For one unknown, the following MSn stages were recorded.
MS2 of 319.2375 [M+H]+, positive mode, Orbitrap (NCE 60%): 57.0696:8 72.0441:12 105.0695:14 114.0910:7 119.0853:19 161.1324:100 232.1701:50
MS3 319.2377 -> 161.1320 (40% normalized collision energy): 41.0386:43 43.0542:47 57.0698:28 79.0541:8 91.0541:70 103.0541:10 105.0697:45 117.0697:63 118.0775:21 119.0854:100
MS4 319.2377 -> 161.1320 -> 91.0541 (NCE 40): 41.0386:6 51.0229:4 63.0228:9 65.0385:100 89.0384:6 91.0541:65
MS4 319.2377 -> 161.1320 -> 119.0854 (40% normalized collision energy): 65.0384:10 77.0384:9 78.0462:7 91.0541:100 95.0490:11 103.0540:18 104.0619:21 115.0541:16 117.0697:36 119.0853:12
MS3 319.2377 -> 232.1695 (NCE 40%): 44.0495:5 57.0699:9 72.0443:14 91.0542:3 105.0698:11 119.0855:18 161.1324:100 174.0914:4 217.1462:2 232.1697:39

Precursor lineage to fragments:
C19H31N2O2+ -(C7H14N2O2)-> C12H17+ -(C5H10)-> C7H7+
C19H31N2O2+ -(C7H14N2O2)-> C12H17+ -(C3H6)-> C9H11+
C19H31N2O2+ -(C4H9NO)-> C15H22NO+
{"formula": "C19H30N2O2", "smiles": "C(C)(C(=O)NCCN1CCOCC1)c1ccc(CC(C)C)cc1"}
